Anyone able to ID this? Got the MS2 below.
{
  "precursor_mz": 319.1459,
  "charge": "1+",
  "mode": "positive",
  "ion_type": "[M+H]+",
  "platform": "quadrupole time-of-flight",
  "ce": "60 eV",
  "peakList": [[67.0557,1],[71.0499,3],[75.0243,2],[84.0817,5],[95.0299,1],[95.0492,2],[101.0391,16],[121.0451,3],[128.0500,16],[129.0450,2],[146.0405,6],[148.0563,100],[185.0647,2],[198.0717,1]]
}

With [M+H]+ as the ion type, we get M = 319.1459 - 1.0073 = 318.1386.
45 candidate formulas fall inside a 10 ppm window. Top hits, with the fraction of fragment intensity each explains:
C17H19FN2O3 +2.1 ppm, 100%
C17H22N2O2S -5.0 ppm, 99%
C11H20FN6O2P +5.3 ppm, 95%
C15H16F2N6 -5.7 ppm, 100%
Both C17H19FN2O3 and C15H16F2N6 account for the product ions equally. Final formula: C17H19FN2O3 (+2.1 ppm, RDBE 9).
Product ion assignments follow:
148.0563 C9H7FN+, loss of C8H13NO3
146.0405 C9H5FN+, loss of C8H15NO3
128.0500 C9H6N+, loss of C8H14FNO3
101.0391 C8H5+, loss of C9H15FN2O3
84.0817 C5H10N+, loss of C12H10FNO3
71.0499 C4H7O+, loss of C13H13FN2O2
The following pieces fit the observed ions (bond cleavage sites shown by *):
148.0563 *Cc1c[nH]c2cc(F)ccc12
146.0405 *Cc1c[nH]c2cc(F)ccc12
128.0500 *Cc1c[nH]c2cc(*)ccc12
84.0817 *NC(*)(C)C1CC1
Pretty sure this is c1[nH]c2cc(F)ccc2c1CC(=O)NC(C)(C(=O)OC)C1CC1 - formula checks out as C17H19FN2O3.
